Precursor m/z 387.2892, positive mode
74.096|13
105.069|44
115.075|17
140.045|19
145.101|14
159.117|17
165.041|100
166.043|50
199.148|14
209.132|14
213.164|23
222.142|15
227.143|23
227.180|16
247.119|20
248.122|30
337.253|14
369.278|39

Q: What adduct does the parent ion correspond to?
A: [M+H-2H2O]+
Q: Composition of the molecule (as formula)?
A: C25H42O5
Q: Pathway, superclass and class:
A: Terpenoids > Steroids > Cholane steroids
Q: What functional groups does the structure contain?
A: ester, alcohol, methoxy, steroid-type tetracycle
Q: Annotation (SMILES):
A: O(C)C(=O)CCC(C)C1CCC2C3C(O)CC4CC(O)CCC4(C)C3CC(O)C12C
Q: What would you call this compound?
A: Methyl cholate
Q: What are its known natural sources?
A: Pimelobacter simplex
Q: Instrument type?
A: Orbitrap ID-X
Q: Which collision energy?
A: 30% (normalized)
